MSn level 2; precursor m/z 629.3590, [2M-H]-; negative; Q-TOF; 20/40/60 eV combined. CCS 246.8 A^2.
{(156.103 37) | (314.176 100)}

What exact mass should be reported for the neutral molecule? 315.1834. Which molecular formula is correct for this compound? C19H25NO3. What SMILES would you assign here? O=C(O)CCC1CCCN(C(=O)C2CCCc3ccccc32)C1.
